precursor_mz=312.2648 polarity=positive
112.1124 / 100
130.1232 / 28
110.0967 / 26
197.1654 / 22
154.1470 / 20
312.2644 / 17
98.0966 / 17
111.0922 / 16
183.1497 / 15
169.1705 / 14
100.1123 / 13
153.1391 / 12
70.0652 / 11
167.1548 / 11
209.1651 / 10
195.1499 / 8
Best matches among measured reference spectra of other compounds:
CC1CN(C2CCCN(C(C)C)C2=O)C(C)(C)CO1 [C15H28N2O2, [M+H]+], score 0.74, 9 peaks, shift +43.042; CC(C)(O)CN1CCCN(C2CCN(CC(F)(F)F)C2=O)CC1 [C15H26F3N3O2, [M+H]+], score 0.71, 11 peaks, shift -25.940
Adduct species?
[M+H]+
Possible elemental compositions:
C17H33N3O2 (+0.8 ppm), C10H30FN9O (+5.7 ppm), C15H32F3N3 (+8.6 ppm), C13H29N9 (+9.4 ppm)
From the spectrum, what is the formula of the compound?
C17H33N3O2
Rings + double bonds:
3
Groups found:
lactam; alcohol; tertiary amine
SMILES:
C(C)(C)(O)CN1CCCN(C2CCCN(C(C)C)C2=O)CC1
Instrument:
Bruker timsTOF Pro 2
Energy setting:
40 eV
CCS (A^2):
172.6
